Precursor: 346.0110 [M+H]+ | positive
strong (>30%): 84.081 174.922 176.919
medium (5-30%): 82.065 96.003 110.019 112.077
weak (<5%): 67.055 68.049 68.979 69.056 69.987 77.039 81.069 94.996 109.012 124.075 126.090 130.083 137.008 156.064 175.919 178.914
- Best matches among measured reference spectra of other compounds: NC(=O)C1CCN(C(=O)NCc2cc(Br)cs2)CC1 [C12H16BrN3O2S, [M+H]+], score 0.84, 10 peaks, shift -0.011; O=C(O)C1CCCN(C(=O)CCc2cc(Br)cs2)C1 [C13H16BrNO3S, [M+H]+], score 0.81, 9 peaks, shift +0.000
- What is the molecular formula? C13H16BrNO3S
- Compound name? 1-[3-(4-bromothiophen-2-yl)propanoyl]-3-methylpyrrolidine-3-carboxylic acid
- Structure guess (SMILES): CC1(C(=O)O)CCN(C(=O)CCc2cc(Br)cs2)C1
- Instrument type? Bruker timsTOF Pro 2
- CE: 60 eV
- CCS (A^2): 169.2
